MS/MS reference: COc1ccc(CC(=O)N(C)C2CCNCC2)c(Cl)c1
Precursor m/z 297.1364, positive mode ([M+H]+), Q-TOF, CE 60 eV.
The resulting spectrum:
| ProductMz | Abund |
| --- | --- |
| 77.0384 | 5 |
| 84.0809 | 12 |
| 89.0386 | 3 |
| 91.0545 | 21 |
| 92.0620 | 3 |
| 98.9992 | 4 |
| 105.0335 | 5 |
| 112.0078 | 12 |
| 125.0158 | 6 |
| 140.0023 | 4 |
| 155.0260 | 100 |
Ion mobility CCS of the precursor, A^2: 171.3
